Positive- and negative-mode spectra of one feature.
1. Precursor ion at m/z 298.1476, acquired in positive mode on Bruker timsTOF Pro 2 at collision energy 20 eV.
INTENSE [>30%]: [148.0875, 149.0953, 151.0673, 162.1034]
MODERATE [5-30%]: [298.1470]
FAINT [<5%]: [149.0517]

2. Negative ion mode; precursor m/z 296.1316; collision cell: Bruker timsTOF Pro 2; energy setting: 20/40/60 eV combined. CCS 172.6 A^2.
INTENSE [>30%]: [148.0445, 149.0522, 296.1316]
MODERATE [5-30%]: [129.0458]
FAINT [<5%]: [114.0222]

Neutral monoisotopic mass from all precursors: 297.1403 from 298.1476 as [M+H]+; 297.1389 from 296.1316 as [M-H]-.
Question: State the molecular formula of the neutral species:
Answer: C16H16FN5
Question: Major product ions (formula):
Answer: from the [M-H]- precursor, 149.0522 C8H6FN2-, 148.0445 C8H5FN2-, 129.0458 C8H5N2-
Question: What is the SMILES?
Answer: C1Cc2cnc(C)nc2CN1Cc1nc2c(F)cccc2[nH]1
